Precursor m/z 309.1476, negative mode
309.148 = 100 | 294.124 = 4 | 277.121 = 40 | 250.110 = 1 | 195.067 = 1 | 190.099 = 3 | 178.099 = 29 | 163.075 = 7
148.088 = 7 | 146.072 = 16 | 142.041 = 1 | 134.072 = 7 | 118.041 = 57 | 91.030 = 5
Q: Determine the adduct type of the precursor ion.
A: [M-H]-
Q: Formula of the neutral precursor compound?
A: C16H18N6O
Q: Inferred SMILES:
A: c1(C2CC(OC)CN2c2ccc(C#N)nc2)nc(C2CC2)n[nH]1
Q: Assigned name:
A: 5-[(2S,4R)-2-(3-cyclopropyl-1H-1,2,4-triazol-5-yl)-4-methoxypyrrolidin-1-yl]pyridine-2-carbonitrile
Q: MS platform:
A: Bruker timsTOF Pro 2
Q: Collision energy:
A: stepped 20/40/60 eV
Q: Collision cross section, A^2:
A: 177.9
